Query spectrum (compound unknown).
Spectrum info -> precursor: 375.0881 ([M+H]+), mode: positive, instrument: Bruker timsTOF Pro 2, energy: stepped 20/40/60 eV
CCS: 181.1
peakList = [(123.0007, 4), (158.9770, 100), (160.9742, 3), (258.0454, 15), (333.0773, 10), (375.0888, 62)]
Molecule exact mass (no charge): 374.0800
Formula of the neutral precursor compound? C16H20Cl2N2O4
Unsaturation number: 7
Top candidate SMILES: C(c1ccc(Cl)cc1Cl)N1CCOC(CN(CC(=O)O)C(C)=O)C1
